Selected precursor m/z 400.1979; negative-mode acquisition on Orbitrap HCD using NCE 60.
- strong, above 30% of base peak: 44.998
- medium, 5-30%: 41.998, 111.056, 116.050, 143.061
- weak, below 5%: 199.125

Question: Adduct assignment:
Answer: [M+HCOO]-
Question: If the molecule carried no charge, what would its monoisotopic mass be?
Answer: 355.2008
Question: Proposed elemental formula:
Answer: C19H25N5O2
Question: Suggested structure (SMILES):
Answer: CC(C)(C)c1nn(-c2ccccc2)cc1C(=O)NC1CCN(C(N)=O)C1
